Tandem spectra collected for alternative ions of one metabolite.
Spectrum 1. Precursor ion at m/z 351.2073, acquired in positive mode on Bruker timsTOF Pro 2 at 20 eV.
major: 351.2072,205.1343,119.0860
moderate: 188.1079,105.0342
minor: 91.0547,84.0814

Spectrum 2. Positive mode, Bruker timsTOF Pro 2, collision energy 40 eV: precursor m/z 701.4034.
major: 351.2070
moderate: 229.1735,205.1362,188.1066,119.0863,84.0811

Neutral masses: 350.2000 from 351.2073 as [M+H]+, 350.1981 from 701.4034 as [2M+H]+.
1. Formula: C22H26N2O2
2. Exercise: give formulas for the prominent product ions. from the [2M+H]+ precursor, 229.1735 C15H21N2+, 205.1362 C12H17N2O+, 119.0863 C9H11+, 84.0811 C5H10N+
3. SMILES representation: CC(C)(C(=O)NC1CCN(C(=O)c2ccccc2)CC1)c1ccccc1
